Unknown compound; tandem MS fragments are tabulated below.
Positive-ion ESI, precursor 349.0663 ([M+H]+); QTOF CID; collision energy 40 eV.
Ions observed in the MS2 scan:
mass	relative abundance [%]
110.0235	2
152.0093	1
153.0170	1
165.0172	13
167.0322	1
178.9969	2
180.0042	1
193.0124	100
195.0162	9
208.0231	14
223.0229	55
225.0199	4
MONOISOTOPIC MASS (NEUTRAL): 348.0580
What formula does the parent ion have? C16H14FN2O4S+
Fragmentation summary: 223.0229 C11H8FO2S+; 208.0231 C10H7FNOS+; 193.0124 C10H6FOS+
Formula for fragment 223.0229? C11H8FO2S+
Going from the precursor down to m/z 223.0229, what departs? C5H6N2O2
What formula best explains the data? C16H13FN2O4S
In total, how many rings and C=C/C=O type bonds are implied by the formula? 11
Groups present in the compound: ester, amide, methoxy, benzene ring, thiophene, aryl fluoride
Give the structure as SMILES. COC(=O)c1sc2cccc(F)c2c1CNC(=O)Cc1ccon1
